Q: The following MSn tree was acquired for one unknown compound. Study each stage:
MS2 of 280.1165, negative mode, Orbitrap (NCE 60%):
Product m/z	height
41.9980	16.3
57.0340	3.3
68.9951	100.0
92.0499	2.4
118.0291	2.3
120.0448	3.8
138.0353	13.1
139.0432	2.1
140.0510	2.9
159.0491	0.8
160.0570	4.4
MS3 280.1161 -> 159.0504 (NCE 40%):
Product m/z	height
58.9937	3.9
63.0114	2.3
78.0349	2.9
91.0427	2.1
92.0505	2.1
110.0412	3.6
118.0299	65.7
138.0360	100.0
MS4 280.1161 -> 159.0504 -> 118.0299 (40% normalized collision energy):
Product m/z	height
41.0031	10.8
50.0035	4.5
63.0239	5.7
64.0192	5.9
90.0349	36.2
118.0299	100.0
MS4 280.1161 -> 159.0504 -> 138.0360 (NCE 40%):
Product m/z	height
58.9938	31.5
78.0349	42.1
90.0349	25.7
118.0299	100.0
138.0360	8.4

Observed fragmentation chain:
C12H17F3NO3- -(C5H10FO2)-> C7H7F2NO- -(F2H3)-> C7H4NO-
C12H17F3NO3- -(C5H10FO2)-> C7H7F2NO- -(FH2)-> C7H5FNO-
Adduct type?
[M-H]-
Elemental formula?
C12H18F3NO3
Putative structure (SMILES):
CC(C)(C)OC(=O)N1CCC(C(=O)C(F)(F)F)CC1
